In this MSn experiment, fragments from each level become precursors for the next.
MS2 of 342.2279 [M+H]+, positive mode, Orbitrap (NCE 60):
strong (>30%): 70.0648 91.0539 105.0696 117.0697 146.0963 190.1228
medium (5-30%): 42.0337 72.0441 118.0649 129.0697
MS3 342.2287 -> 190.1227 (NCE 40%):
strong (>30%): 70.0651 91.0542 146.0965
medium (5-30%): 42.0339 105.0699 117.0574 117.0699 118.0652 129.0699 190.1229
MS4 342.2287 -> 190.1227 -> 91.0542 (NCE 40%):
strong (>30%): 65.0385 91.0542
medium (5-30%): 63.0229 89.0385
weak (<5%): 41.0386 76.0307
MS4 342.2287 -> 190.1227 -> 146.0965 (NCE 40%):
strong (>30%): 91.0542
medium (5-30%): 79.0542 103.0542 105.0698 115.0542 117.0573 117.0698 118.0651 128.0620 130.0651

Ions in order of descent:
C19H28N5O+ -(C7H12N4)-> C12H16NO+ -(C5H9NO)-> C7H7+
C19H28N5O+ -(C7H12N4)-> C12H16NO+ -(C2H4O)-> C10H12N+
{"formula": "C19H27N5O", "smiles": "CC(c1nnnn1C1CCCCC1)N1CCOC(c2ccccc2)C1"}
